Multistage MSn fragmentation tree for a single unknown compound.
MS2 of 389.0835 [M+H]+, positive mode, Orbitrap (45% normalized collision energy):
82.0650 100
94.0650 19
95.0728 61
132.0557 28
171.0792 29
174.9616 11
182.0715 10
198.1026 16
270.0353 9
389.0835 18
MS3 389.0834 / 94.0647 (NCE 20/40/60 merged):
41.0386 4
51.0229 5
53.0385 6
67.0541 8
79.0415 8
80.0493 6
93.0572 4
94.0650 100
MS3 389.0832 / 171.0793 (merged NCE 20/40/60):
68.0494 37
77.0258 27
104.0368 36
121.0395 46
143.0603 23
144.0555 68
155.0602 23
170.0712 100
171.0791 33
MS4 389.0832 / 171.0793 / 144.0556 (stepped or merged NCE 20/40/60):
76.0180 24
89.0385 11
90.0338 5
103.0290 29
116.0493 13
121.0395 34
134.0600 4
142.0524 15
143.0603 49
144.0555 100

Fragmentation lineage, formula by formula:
C18H18ClN4O2S+, minus C12H10ClN3O2S gives C6H8N+
C18H18ClN4O2S+, minus C8H9ClNO2S gives C10H9N3+, minus C2H3 gives C8H6N3+
{"formula": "C18H17ClN4O2S", "smiles": "N#Cc1ccc(N2CC3CCN(S(=O)(=O)c4ccccc4Cl)C3C2)nc1"}
